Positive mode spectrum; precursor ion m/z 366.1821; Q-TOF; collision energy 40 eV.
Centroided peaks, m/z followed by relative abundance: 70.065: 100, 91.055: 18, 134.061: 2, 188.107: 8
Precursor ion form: [M+H]+
Molecular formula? C21H23N3O3
Main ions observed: 188.107 C12H14NO+, 91.055 C7H7+, 70.065 C4H8N+
Are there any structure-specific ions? 91.055 = benzyl/tropylium, 70.065 = pyrrolinium (proline/pyrrolidine immonium)
Which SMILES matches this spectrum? NC(=O)c1ccc(CNC(=O)C2CCCN2C(=O)Cc2ccccc2)cc1
